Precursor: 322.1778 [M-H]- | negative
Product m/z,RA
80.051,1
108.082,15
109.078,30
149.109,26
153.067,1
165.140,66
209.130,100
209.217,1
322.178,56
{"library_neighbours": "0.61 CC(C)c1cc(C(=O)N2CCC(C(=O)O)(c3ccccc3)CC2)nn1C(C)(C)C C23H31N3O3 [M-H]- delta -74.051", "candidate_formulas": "C9H25N9O2S (-0.4 ppm), C16H25N3O4 (+1.8 ppm), C17H21N7 (-2.4 ppm), C19H24F3N (-3.1 ppm), C14H22FN7O (-5.9 ppm); 23 CHNOPSFCl formulas within 10 ppm", "formula": "C16H25N3O4", "fragments": "165.140 C10H17N2-, 149.109 C9H13N2-, 109.078 C6H9N2-", "name": "4-[1-tert-butyl-5-(propan-2-yl)-1H-pyrazole-3-carbonyl]morpholine-3-carboxylic acid", "smiles": "O1CCN(C(=O)c2cc(C(C)C)n(C(C)(C)C)n2)C(C(=O)O)C1", "instrument": "Bruker timsTOF Pro 2", "collision_energy": "stepped 20/40/60 eV", "ccs": "185.7"}
